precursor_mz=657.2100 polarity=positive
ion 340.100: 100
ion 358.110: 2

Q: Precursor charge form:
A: [2M+Na]+
Q: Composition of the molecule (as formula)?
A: C14H20FNO4S
Q: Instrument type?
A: Bruker timsTOF Pro 2
Q: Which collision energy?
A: 20 eV
Q: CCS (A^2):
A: 252.6
